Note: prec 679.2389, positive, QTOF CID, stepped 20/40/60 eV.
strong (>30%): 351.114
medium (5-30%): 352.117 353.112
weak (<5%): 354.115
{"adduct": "[2M+Na]+", "formula": "C18H20N2O2S", "precursor_ion": "C36H40N4NaO4S2+"}
